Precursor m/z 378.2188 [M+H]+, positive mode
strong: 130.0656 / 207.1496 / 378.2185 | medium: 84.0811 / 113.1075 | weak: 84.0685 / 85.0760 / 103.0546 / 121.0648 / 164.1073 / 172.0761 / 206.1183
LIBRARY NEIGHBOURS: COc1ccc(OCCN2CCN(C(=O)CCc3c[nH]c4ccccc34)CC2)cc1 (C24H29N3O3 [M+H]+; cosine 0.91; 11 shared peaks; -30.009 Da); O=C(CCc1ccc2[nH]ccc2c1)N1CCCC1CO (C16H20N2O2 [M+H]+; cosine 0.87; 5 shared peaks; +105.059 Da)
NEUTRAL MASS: 377.2103
FORMULA: C23H27N3O2
GROUPS: amide; tertiary amine; benzene ring; indole; piperazine
SMILES: O=C(CCc1c[nH]c2ccccc12)N1CCN(CCOc2ccccc2)CC1
INSTRUMENT: Bruker timsTOF Pro 2
COLLISION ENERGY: stepped 20/40/60 eV
CCS: 191.2
